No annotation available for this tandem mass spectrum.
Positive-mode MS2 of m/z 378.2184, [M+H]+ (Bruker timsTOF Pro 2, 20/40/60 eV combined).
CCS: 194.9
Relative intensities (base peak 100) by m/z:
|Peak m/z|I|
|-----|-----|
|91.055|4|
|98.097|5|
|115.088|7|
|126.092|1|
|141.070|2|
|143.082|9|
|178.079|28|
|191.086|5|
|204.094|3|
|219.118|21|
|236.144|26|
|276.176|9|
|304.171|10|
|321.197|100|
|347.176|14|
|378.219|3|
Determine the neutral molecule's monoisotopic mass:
377.2103
Determine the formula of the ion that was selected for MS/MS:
C23H28N3O2+
Product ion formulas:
321.197 C21H25N2O+, 236.144 C17H18N+, 178.079 C14H10+
Which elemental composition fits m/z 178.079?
C14H10+
Name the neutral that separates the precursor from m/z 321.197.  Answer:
C2H3NO
Which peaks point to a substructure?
91.055 = benzyl/tropylium
What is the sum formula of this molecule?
C23H27N3O2
Calculate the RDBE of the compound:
12
Functional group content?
amide, urea, benzene ring
Deduced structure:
CNC(=O)NC(C)(C)C(=O)NCC1CC2c3ccccc3C1c1ccccc12
